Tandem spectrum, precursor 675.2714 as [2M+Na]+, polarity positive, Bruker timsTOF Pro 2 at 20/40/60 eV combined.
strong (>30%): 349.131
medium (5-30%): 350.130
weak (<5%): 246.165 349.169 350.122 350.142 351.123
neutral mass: 326.1413
formula: C14H22N4O3S
